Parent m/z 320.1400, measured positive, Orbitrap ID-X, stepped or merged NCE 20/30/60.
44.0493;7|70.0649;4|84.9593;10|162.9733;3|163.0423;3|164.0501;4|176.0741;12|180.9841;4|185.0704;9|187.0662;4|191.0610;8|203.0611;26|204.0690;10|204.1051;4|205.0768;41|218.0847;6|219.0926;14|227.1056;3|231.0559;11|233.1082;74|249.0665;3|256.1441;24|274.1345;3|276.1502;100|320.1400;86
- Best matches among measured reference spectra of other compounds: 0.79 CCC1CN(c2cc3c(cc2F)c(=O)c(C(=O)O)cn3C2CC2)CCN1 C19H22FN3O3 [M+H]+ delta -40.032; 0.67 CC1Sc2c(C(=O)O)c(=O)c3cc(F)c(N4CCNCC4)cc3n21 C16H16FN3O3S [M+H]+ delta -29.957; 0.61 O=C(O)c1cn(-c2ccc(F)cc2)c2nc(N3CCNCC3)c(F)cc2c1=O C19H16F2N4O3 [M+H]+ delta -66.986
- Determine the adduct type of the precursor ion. [M+H]+
- Formula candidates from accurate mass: C16H18FN3O3 (-1.6 ppm), C11H18F5N3O2 (+2.5 ppm), C11H21F4N3OS (-4.5 ppm), C14H18ClN7 (+4.7 ppm); 23 CHNOPSFCl formulas within 5 ppm
- Top-ranked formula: C16H18FN3O3
- Peak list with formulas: 276.1502 C15H19FN3O+, 256.1441 C15H18N3O+, 233.1082 C13H14FN2O+, 205.0768 C11H10FN2O+, 203.0611 C11H8FN2O+
- Inferred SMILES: CCn1cc(C(=O)O)c(=O)c2cc(F)c(N3CCNCC3)cc21
- Molecule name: norfloxacin
